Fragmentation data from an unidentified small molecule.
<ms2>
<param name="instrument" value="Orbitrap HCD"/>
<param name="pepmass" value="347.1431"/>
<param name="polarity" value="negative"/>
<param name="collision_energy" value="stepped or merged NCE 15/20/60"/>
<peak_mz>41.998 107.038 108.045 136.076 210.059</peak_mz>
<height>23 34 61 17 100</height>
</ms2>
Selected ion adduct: [M-H]-. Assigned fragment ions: 210.059 C10H12NO2S-; 136.076 C8H10NO-; 108.045 C6H6NO-; 107.038 C6H5NO-; 41.998 CNO-. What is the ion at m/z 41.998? CNO-. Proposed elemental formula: C18H24N2O3S. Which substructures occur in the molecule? alcohol; urea; benzene ring; thiophene. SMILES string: CCOc1ccccc1NC(=O)NCCC(CCO)c1cccs1.
